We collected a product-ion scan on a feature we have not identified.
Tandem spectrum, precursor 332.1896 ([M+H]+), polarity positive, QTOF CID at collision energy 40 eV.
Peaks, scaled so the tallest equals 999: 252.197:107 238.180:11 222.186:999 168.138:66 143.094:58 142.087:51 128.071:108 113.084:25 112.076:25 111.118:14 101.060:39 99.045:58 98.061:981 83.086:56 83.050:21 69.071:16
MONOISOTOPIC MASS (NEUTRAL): 331.1817. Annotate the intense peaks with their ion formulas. 222.186 C14H24NO+; 128.071 C6H10NO2+; 98.061 C5H8NO+. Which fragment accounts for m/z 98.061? C5H8NO+. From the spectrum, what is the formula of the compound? C16H29NO4S. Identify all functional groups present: amide. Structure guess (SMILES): CC1(CNC(=O)C2(S(C)(=O)=O)CCOCC2)CCCCCC1.
